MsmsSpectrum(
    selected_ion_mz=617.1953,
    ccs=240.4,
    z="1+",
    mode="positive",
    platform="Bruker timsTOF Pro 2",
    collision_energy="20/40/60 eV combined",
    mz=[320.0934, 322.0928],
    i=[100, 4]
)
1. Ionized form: [2M+Na]+
2. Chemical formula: C14H19NO4S
